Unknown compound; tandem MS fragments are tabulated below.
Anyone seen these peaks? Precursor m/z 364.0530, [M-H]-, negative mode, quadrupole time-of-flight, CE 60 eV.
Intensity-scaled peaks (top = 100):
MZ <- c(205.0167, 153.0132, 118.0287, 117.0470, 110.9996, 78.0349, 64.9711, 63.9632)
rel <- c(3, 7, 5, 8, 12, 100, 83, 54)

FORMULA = C16H16ClN3O3S
GROUPS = amide; sulfonamide; benzene ring; pyridine; aryl chloride
SMILES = C(NS(=O)(=O)C1CN(C(=O)c2cccc(Cl)c2)C1)c1cccnc1
